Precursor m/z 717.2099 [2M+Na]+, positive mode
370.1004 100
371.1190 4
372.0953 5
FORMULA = C17H18FN3O2S
INSTRUMENT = Bruker timsTOF Pro 2
COLLISION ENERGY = 60 eV
CCS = 246.5
